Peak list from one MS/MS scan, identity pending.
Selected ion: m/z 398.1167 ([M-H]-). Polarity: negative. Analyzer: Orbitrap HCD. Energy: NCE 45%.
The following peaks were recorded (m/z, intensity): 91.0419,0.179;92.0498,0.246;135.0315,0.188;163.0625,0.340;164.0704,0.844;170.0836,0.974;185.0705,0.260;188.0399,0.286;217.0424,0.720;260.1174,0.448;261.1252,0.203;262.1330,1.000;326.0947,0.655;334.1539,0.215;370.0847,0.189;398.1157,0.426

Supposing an [M-H]- ion, M works out to 398.1167 + 1.0073 = 399.1240 Da.
Only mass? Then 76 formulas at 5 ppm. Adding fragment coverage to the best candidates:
C14H22N7O3PS -0.7 ppm, 100%
C15H22ClN7O2S -1.1 ppm, 100%
C20H21N3O4S -3.3 ppm, 100%
Tie-break: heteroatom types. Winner C20H21N3O4S (-3.3 ppm, RDBE 12); runner-up C14H22N7O3PS needs more element kinds.
Candidate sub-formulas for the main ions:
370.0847 C18H16N3O4S-, loss of ethylene (C2H4)
164.0704 C9H10NO2-, loss of C11H10N2O2S
163.0625 C9H9NO2-, loss of C11H11N2O2S
135.0315 C7H5NO2-, loss of C13H15N2O2S
92.0498 C6H6N-, loss of C14H14N2O4S
91.0419 C6H5N-, loss of C14H15N2O4S
Annotated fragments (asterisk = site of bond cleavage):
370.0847 *OC(=O)c1cccc(NS(=O)(=O)c2cc(-c3cc(C)[nH]n3)ccc2C)c1
164.0704 *Nc1cccc(C(=O)OCC)c1
163.0625 *Nc1cccc(C(=O)OCC)c1
135.0315 *Nc1cccc(C(=O)O*)c1
The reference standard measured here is ETHYL 3-[2-METHYL-5-(3-METHYL-1H-PYRAZOL-5-YL)BENZENESULFONAMIDO]BENZOATE, C20H21N3O4S, CCOC(=O)c1cccc(NS(=O)(=O)c2cc(-c3cc(C)[nH]n3)ccc2C)c1.
Compound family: Pyrazoles
